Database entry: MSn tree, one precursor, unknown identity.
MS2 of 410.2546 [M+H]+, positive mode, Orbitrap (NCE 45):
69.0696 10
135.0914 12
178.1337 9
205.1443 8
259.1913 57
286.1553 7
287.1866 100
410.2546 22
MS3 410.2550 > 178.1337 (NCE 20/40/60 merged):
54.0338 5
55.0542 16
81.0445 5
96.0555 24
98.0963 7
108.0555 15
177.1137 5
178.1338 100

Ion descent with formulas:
C23H32N5O2+ -(C13H16N2O2)-> C10H16N3+
MolecularFormula: C23H31N5O2
Connectivity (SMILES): COc1ccccc1NC(=O)C1CCN(c2cnc(N3CCCCCC3)nc2)CC1
Structure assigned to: 1-[2-(AZEPAN-1-YL)PYRIMIDIN-5-YL]-N-(2-METHOXYPHENYL)PIPERIDINE-4-CARBOXAMIDE
